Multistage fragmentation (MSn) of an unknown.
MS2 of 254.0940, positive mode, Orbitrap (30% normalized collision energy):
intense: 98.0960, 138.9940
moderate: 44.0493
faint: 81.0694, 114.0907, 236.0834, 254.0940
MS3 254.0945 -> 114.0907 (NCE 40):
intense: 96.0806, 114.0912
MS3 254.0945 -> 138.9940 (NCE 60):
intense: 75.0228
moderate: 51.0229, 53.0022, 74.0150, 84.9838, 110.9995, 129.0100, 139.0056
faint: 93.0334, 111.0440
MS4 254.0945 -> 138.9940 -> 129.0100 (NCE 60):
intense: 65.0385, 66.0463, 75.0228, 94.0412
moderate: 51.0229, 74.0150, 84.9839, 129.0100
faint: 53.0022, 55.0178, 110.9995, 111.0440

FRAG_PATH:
C13H17ClNO2+ -(C7H5ClO)-> C6H12NO+
C13H17ClNO2+ -(C6H13NO)-> C7H4ClO+
{"adduct": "[M+H]+", "formula": "C13H16ClNO2", "smiles": "O=C(c1ccc(Cl)cc1)N1CCCCC1CO"}
